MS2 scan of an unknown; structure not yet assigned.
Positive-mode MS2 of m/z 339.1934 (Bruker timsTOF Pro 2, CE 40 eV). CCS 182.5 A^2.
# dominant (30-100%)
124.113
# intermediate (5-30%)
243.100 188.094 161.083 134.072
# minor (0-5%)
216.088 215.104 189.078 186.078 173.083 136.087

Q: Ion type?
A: [M+H]+
Q: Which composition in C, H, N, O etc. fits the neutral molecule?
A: C18H22N6O
Q: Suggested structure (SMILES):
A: Cc1cc(C)n2ncc(-c3noc(C4CCN4C4CCCC4)n3)c2n1
Q: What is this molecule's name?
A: 5-(1-cyclopentylazetidin-2-yl)-3-{5,7-dimethylpyrazolo[1,5-a]pyrimidin-3-yl}-1,2,4-oxadiazole
